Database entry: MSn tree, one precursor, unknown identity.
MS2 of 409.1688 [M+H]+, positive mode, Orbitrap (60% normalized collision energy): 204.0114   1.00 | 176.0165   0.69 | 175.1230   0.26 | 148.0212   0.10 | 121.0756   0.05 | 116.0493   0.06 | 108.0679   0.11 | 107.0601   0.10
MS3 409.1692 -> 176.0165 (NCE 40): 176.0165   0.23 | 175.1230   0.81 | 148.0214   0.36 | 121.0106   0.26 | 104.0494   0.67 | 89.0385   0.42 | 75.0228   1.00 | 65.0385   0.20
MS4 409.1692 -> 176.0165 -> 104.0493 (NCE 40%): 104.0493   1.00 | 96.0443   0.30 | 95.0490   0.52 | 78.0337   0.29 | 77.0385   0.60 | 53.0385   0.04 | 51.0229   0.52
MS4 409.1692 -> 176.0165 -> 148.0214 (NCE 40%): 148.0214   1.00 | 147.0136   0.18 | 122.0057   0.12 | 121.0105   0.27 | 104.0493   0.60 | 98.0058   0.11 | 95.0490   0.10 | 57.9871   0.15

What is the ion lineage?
C22H25N4O2S+ -(C13H19N3O)-> C9H6NOS+ -(C2OS)-> C7H6N+
C22H25N4O2S+ -(C13H19N3O)-> C9H6NOS+ -(CO)-> C8H6NS+
formula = C22H24N4O2S
smiles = CN(CC1CCN(c2ccncc2)CC1)C(=O)c1cccc(Oc2nccs2)c1
